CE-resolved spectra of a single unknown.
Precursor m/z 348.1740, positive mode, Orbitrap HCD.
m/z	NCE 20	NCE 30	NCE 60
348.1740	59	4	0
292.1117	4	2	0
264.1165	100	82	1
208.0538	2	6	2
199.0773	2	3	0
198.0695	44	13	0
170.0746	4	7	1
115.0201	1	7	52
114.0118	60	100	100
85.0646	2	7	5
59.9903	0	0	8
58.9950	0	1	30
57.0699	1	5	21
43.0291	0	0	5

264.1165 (C13H18N3OS+) dominates at low energy and 114.0118 (C3H4N3S+) at high energy.
PRECURSOR_TYPE: [M+H]+
Formula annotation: C18H25N3O2S
Please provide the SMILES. CCCCC(=O)Nc1nnc(COc2ccc(C(C)(C)C)cc2)s1
Name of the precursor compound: N-{5-[(4-tert-butylphenoxy)methyl]-1,3,4-thiadiazol-2-yl}pentanamide
